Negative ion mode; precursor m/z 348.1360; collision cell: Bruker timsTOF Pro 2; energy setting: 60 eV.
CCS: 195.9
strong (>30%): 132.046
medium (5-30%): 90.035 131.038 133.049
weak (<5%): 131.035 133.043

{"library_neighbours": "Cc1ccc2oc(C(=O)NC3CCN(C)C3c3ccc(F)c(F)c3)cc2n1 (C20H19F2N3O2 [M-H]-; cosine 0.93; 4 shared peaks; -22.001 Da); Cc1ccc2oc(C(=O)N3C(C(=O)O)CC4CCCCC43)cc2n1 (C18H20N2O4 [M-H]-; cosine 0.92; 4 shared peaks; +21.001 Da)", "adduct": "[M-H]-", "formula": "C20H19N3O3", "groups": "amide, lactam, benzene ring, pyridine, furan", "smiles": "Cc1ccc2oc(C(=O)Nc3cccc(CN4CCCC4=O)c3)cc2n1"}
